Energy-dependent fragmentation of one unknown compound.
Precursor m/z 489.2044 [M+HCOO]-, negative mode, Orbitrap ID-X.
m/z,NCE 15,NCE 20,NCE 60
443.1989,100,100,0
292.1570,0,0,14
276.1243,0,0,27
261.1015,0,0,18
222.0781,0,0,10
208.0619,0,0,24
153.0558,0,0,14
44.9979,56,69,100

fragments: 443.1989 C24H28FN2O5-, 276.1243 C15H18NO4-, 208.0619 C10H10NO4-, 153.0558 C8H9O3-
formula: C24H29FN2O5
smiles: COc1cc(C(=O)N2CCCC(C)(C(=O)NCc3ccc(F)cc3)C2)cc(OC)c1OC
